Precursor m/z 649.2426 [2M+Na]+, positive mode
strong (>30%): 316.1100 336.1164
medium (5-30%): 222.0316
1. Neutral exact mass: 313.1260
2. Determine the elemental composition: C14H20FN3O2S
3. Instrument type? Bruker timsTOF Pro 2
4. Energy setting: stepped 20/40/60 eV
5. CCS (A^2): 240.3
